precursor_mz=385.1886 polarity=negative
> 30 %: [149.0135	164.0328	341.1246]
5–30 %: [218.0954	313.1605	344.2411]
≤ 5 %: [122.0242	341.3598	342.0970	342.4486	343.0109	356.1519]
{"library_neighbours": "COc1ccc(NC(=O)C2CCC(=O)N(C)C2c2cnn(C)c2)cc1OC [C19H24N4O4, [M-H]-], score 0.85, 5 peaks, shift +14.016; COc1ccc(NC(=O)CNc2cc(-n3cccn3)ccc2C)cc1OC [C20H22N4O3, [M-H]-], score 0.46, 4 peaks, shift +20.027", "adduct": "[M-H]-", "candidate_formulas": "C20H26N4O4 (+1.2 ppm), C20H34O3S2 (+2.4 ppm), C12H30N6O6S (+2.9 ppm), C20H26F4N2O (-5.8 ppm), C17H36ClO5P (-7.8 ppm); 77 CHNOPSFCl formulas within 10 ppm", "formula": "C20H26N4O4", "smiles": "CCOc1ccc(NC(=O)C2CCC(=O)N(C)C2c2cnn(C)c2)cc1OC", "instrument": "Bruker timsTOF Pro 2", "collision_energy": "40 eV", "ccs": "207.6"}
